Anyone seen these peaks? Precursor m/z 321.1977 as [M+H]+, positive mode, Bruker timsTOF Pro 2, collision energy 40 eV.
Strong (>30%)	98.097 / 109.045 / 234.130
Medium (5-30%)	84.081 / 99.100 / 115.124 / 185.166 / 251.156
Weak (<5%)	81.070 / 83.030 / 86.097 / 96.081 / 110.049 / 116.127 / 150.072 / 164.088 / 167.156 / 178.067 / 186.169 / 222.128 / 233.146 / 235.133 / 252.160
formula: C18H25FN2O2
smiles: CC(C)C(=O)NCC1CCCN(C(=O)Cc2cccc(F)c2)C1
